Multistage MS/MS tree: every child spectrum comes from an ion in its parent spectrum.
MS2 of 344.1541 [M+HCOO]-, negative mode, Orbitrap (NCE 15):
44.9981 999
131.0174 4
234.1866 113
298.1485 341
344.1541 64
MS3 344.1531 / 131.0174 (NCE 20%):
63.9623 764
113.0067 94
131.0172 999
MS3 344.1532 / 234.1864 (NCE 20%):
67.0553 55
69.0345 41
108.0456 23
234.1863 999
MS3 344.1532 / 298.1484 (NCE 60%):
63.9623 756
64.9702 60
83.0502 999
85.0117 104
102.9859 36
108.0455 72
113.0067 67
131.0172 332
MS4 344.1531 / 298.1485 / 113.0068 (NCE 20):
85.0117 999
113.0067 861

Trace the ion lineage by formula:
C16H26NO5S-, minus C11H19NO3 gives C5H7O2S-
C16H26NO5S-, minus CH2O4S gives C15H24NO-
C16H26NO5S-, minus CH2O2 gives C15H24NO3S-, minus C10H19NO2 gives C5H5OS-
Formula	C15H25NO3S
Smiles	CCC(NC(=O)CC1C=CS(=O)(=O)C1)C1CCCCC1
